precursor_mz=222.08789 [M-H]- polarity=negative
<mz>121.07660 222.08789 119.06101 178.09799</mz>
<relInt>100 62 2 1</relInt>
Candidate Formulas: C8H15F2N3S (-1.4 ppm), C5H14ClN7O (+1.5 ppm), C10H13N3O3 (-2.4 ppm)
Formula: C10H13N3O3
Rdbe: 6
Groups: carboxylic acid, lactam, pyrazole
Smiles: C1C(=O)N(C)C(c2ccnn2C)C1C(=O)O
Name: 1-methyl-2-(1-methyl-1H-pyrazol-5-yl)-5-oxopyrrolidine-3-carboxylic acid
Instrument: Orbitrap ID-X
Collision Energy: 20% (normalized)
